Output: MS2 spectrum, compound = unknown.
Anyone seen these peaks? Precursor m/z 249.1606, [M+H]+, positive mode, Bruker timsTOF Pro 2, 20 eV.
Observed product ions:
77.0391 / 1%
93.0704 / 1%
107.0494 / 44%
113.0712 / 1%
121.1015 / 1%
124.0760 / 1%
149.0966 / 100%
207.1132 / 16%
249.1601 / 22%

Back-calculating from [M+H]+, 249.1606 - 1.0073 yields a neutral mass of 248.1533 Da.
The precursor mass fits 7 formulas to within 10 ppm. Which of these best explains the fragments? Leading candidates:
C7H20N8S +0.6 ppm, 10%
C11H21FN2O3 -1.2 ppm, 1%
C14H20N2O2 +3.4 ppm, 100%
C9H21ClN6 +6.9 ppm, 96%
C7H17FN8O +9.6 ppm, 63%
Top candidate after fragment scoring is C14H20N2O2 at +3.4 ppm with RDBE 6.
MS2 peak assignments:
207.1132 C11H15N2O2+, loss of propene (C3H6)
149.0966 C10H13O+, loss of C4H8N2O
107.0494 C7H7O+, loss of C7H14N2O
Portions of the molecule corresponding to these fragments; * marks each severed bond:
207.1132 *NC(=O)NCc1cccc(OC(C)C)c1
149.0966 *Cc1cccc(OC(C)C)c1
107.0494 *Cc1cccc(O*)c1
Confirmed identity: 3-(prop-2-en-1-yl)-1-{[3-(propan-2-yloxy)phenyl]methyl}urea, C14H20N2O2, C=CCNC(=O)NCc1cccc(OC(C)C)c1
